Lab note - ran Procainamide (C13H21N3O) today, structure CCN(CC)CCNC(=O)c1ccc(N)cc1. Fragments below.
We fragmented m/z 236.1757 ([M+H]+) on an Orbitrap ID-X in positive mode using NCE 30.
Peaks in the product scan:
Large (over 30%):
163.0865 [C9H11N2O+]
Medium (5 to 30%):
120.0442 [C7H6NO+]
